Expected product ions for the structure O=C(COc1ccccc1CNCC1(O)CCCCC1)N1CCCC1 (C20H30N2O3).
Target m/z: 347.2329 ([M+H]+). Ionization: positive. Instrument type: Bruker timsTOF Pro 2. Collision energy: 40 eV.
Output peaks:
{"msms": [[121.0655, 100], [190.1235, 59], [112.0764, 31], [84.0813, 24], [218.1189, 23], [91.0549, 22], [93.0704, 7]]}
Collision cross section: 187.0
